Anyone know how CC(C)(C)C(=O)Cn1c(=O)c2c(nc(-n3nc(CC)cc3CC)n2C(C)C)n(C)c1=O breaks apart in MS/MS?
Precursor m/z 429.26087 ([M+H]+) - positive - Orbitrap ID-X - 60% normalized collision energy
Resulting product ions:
79.05379  21 <C6H7+>
81.06950  33 <C6H9+>
83.02355  44
125.10679  27 <C7H13N2+>
137.10692  43
153.10175  100
164.11791  65
218.13965  31
228.12395  100
244.11867  22
289.14047  63 <C13H17N6O2+>
301.14056  82 <C14H17N6O2+>
